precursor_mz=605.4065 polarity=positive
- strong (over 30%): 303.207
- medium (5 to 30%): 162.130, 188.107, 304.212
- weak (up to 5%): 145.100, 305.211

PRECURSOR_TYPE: [2M+H]+. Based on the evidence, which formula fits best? C18H26N2O2. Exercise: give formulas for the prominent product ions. 303.207 C18H27N2O2+; 188.107 C12H14NO+; 145.100 C11H13+. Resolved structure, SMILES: O=C(NC1CCC(O)CC1)N1CCC(Cc2ccccc2)C1. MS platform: Bruker timsTOF Pro 2. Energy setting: 40 eV. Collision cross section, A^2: 257.5.
